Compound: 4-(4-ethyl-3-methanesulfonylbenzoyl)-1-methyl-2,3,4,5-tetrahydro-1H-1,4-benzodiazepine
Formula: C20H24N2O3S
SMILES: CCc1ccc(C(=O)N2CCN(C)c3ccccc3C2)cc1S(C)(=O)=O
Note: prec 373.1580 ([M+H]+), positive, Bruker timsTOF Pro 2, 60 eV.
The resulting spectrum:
103.0545:36 <C8H7+>|104.0623:91 <C8H8+>|105.0702:33 <C8H9+>|130.0669:52|131.0756:56|146.0978:39 <C10H12N+>|174.0910:89 <C11H12NO+>|211.0432:100 <C10H11O3S+>
